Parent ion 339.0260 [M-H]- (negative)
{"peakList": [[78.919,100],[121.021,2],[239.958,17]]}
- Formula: C13H14BrFN4O
- Label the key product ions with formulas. 239.958 C8H4BrFN3-, 78.919 Br-
- functional_groups: amide, pyridine, pyrazole, aryl fluoride, aryl bromide
- Tentative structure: CCCNC(=O)Cn1cc(Br)c(-c2ccc(F)cn2)n1
- Instrument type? Bruker timsTOF Pro 2
- Energy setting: 40 eV
- Collision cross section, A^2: 173.8
